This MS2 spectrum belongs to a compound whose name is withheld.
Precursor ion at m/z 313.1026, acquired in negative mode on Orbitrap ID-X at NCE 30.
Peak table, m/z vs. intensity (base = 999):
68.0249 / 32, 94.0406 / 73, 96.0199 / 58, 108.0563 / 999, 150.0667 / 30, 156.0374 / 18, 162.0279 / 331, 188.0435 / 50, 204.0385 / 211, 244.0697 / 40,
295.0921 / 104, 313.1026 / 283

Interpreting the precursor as [M-H]- gives M = 313.1026 + 1.0073, i.e. 314.1099 Da.
Candidates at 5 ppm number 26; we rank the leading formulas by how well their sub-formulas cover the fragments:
C12H13F3N6O -1.3 ppm, 100%
C8H20FN6O2PS +2.8 ppm, 100%
C9H20ClFN6OS +2.2 ppm, 98%
C9H14F4N6O2 -5.0 ppm, 95%
Result: C12H13F3N6O (-1.3 ppm, RDBE 8). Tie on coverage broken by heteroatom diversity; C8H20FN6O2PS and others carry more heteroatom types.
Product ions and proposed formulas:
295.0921 C12H10F3N6-, loss of water (H2O)
204.0385 C7H5F3N3O-, loss of C5H7N3
188.0435 C7H5F3N3-, loss of C5H7N3O
162.0279 C5H3F3N3-, loss of C7H9N3O
108.0563 C5H6N3-, loss of C7H6F3N3O
96.0199 C3H2N3O-, loss of C9H10F3N3
94.0406 C4H4N3-, loss of C8H8F3N3O
Structural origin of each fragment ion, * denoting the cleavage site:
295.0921 *C(CCC(*)c1ncn[nH]1)CNc1nccc(C(F)(F)F)n1
204.0385 *OC(*)CNc1nccc(C(F)(F)F)n1
188.0435 *C(*)CNc1nccc(C(F)(F)F)n1
162.0279 *Nc1nccc(C(F)(F)F)n1
The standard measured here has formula C12H13F3N6O and structure FC(F)(F)c1ccnc(NCC2CCC(c3ncn[nH]3)O2)n1.
